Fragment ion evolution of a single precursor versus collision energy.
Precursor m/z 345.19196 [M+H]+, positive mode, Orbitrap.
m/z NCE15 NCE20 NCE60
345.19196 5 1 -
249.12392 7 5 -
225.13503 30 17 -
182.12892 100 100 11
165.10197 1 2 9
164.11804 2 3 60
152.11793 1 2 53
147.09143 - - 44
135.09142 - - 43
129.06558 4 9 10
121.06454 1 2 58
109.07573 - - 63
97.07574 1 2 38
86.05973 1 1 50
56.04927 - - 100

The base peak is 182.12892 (C9H16N3O+) when the collision energy is low and 56.04927 (C3H6N+) when it is high.
1. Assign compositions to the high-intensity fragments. 225.13503 C10H17N4O2+; 182.12892 C9H16N3O+; 164.11804 C9H14N3+; 152.11793 C8H14N3+; 147.09143 C9H11N2+; 135.09142 C8H11N2+; 121.06454 C8H9O+; 109.07573 C6H9N2+
2. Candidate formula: C18H24N4O3
3. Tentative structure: Cc1c(C2OCCC2NC(=O)NC(C)c2cccc(O)c2)cnn1C
